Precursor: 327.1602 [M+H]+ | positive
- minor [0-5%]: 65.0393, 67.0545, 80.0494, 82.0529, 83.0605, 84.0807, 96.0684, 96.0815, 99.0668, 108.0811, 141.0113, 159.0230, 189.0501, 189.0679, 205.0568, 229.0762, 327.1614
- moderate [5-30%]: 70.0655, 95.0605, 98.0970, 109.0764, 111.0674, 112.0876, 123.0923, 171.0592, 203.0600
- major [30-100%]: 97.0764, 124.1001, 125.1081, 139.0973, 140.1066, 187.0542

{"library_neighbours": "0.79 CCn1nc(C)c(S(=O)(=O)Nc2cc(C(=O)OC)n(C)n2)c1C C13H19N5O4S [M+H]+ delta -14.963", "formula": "C13H22N6O2S", "rdbe": "6", "smiles": "CCn1nc(C)c(S(=O)(=O)Nc2nc(C(C)C)nn2C)c1C", "instrument": "Bruker timsTOF Pro 2", "collision_energy": "40 eV", "ccs": "183.3"}
